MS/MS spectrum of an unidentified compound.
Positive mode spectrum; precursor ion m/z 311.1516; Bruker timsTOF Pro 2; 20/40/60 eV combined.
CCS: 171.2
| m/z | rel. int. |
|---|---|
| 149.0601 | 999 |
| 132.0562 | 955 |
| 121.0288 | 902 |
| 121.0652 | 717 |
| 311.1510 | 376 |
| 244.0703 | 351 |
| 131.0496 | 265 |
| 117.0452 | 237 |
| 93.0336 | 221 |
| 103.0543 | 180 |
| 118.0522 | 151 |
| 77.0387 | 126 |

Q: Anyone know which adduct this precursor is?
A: [M+H]+
Q: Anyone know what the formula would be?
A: C17H18N4O2
Q: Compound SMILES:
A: CCOc1ccccc1C(=O)N(C)Cc1nnc2ccccn12
